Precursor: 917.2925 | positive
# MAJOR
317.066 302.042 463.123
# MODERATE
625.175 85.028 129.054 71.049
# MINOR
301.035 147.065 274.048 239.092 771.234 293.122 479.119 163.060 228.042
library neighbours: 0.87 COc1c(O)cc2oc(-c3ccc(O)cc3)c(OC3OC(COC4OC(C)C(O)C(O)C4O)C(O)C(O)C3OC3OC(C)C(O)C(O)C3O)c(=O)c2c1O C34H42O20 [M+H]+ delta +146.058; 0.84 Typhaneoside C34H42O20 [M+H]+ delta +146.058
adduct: [M+H]+
formula: C40H52O24
smiles: C1(O)C(O)C(C)OC(OCC2OC(Oc3c(-c4ccc(O)cc4)oc4cc(OC5OC(C)C(O)C(O)C5O)c(OC)c(O)c4c3=O)C(OC3OC(C)C(O)C(O)C3O)C(O)C2O)C1O
instrument: Orbitrap ID-X
collision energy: merged NCE 15/20/60
